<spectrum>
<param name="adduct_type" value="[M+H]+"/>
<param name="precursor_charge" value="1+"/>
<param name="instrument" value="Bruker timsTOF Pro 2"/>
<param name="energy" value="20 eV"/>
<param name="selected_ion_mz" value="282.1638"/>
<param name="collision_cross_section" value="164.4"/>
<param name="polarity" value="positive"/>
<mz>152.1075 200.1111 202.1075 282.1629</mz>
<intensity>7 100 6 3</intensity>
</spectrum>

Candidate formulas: C14H23N3OS (+1.2 ppm), C13H25ClFNO2 (+2.6 ppm), C12H28NO2PS (-4.7 ppm), C7H20FN9S (+6.7 ppm), C16H21F2NO (-9.2 ppm); 15 CHNOPSFCl formulas within 10 ppm. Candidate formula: C14H23N3OS. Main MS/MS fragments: 200.1111 C10H18NOS+; 152.1075 C9H14NO+. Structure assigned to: 1-{2-[(4-methyl-1H-pyrazol-1-yl)methyl]piperidin-1-yl}-3-(methylsulfanyl)propan-1-one. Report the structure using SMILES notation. CSCCC(=O)N1CCCCC1Cn1cc(C)cn1.
